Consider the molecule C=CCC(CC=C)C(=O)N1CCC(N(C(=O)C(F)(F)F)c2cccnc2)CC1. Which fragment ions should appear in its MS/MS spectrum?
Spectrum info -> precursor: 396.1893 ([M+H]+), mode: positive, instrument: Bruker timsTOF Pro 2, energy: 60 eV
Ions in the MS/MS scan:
m/z=65.0385; RelativeIntensity=104; ann=C5H5+
m/z=67.0545; RelativeIntensity=612; ann=C5H7+
m/z=77.0387; RelativeIntensity=175; ann=C6H5+
m/z=78.0342; RelativeIntensity=168; ann=C5H4N+
m/z=79.0544; RelativeIntensity=131; ann=C6H7+
m/z=82.0651; RelativeIntensity=206; ann=C5H8N+
m/z=84.0810; RelativeIntensity=362; ann=C5H10N+
m/z=91.0545; RelativeIntensity=127
m/z=93.0701; RelativeIntensity=229; ann=C7H9+
m/z=95.0857; RelativeIntensity=652; ann=C7H11+
m/z=105.0452; RelativeIntensity=216; ann=C6H5N2+
m/z=121.0401; RelativeIntensity=1000; ann=C6H5N2O+
m/z=131.0612; RelativeIntensity=157
m/z=132.0679; RelativeIntensity=117; ann=C8H8N2+
m/z=143.0424; RelativeIntensity=560
m/z=191.0436; RelativeIntensity=544; ann=C7H6F3N2O+
CCS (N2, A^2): 189.1
